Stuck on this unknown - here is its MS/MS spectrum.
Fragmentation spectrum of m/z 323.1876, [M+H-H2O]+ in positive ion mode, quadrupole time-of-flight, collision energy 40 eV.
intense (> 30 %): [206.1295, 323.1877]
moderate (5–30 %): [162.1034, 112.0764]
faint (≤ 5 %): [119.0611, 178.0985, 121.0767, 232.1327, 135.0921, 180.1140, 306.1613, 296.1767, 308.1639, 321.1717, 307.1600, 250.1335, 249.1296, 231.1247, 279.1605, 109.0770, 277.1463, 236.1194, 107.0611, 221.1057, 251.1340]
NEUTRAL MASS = 340.1899
PRECURSOR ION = C19H23N4O+
FRAGMENTS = 206.1295 C11H16N3O+; 178.0985 C9H12N3O+; 162.1034 C9H12N3+; 121.0767 C7H9N2+; 119.0611 C7H7N2+; 112.0764 C6H10NO+
FORMULA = C19H24N4O2
RDBE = 10
GROUPS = amide, benzene ring, pyrazole
SMILES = CC(=O)N1CCC(NC(=O)CCc2c(C)n[nH]c2C)c2ccccc21
